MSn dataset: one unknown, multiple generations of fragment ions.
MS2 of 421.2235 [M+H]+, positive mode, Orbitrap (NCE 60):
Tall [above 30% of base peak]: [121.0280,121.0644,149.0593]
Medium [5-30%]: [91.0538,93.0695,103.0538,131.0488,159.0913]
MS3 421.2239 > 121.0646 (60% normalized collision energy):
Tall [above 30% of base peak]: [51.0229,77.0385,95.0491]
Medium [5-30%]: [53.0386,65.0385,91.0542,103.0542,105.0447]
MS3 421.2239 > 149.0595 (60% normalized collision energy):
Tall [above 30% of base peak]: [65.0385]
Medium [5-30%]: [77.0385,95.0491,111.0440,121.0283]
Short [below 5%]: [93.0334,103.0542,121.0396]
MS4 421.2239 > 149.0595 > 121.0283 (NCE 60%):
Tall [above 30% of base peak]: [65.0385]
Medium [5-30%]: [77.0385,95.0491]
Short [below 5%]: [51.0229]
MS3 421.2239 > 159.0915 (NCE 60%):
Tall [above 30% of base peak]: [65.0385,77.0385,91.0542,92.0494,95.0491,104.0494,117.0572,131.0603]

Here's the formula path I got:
C24H29N4O3+ -(C16H20N4O2)-> C8H9O+
C24H29N4O3+ -(C15H20N4O)-> C9H9O2+ -(C2H4)-> C7H5O2+
C24H29N4O3+ -(C14H18N2O3)-> C10H11N2+
1. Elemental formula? C24H28N4O3
2. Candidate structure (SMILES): CCOc1ccccc1C(=O)N1CCCC1C(=O)NCc1nc2ccccc2n1CC
